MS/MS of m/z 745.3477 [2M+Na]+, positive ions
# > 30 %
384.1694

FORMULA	C22H23N3O2
FRAGMENTS	384.1694 C22H23N3NaO2+
INSTRUMENT	Bruker timsTOF Pro 2
COLLISION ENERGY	40 eV
CCS	271.2
